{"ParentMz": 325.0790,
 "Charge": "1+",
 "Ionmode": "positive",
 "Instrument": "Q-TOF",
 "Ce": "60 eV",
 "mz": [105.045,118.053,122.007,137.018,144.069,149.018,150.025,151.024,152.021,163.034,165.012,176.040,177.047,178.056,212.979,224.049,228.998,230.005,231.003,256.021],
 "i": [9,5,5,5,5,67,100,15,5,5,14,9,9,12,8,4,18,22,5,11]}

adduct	[M+H]+
neutral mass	324.0715
candidate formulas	C20H14ClFO (0.0 ppm), C13H16N4O2S2 (+0.8 ppm), C8H8F4N8O2 (+3.4 ppm), C9H17Cl2F3N4O (-4.4 ppm), C7H12F4N4O6 (+7.5 ppm); 90 CHNOPSFCl formulas within 10 ppm
formula	C13H16N4O2S2
groups	nitrile, sulfonamide, thioether, benzene ring, imidazole
smiles	CCn1c(SCCCC#N)nc2cc(S(N)(=O)=O)ccc21
